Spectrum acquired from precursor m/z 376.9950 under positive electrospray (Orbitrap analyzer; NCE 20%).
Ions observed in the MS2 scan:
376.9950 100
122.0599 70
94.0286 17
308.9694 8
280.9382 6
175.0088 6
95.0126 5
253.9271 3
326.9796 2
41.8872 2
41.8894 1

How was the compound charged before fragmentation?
[M+H]+
Proposed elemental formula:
C16H13BrN2O2S
What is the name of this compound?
N-[4-(4-bromophenyl)-1,3-thiazol-2-yl]-N-ethylfuran-2-carboxamide
Annotation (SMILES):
CCN(C(=O)c1ccco1)c1nc(-c2ccc(Br)cc2)cs1
